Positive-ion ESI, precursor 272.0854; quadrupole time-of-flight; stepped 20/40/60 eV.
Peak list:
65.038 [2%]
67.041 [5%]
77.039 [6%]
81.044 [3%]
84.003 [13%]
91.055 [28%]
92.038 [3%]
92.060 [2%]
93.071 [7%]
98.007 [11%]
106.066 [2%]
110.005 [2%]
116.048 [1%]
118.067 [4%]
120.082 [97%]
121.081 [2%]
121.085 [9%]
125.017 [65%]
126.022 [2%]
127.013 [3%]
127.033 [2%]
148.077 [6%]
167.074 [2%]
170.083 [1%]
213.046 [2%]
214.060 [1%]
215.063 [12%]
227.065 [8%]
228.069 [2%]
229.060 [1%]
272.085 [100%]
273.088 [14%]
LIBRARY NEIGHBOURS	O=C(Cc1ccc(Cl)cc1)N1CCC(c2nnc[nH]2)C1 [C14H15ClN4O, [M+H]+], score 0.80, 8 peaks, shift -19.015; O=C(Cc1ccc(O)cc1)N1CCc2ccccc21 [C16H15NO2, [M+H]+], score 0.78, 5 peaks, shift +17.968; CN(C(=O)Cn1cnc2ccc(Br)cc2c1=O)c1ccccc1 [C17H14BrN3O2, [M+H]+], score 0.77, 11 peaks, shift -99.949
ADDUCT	[M+H]+
FORMULA	C14H13N3OS
GROUPS	aniline nitrogen; benzene ring; thiophene
SMILES	Cc1ccc(NCc2nc(-c3cccs3)no2)cc1
